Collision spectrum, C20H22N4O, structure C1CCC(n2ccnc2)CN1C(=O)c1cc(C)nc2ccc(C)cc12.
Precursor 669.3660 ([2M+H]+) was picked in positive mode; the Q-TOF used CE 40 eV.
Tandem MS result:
Mz = np.array([184.0731, 267.1523, 267.1586, 335.1892])
int = np.array([6, 13, 7, 100])
CCS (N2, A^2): 252.3
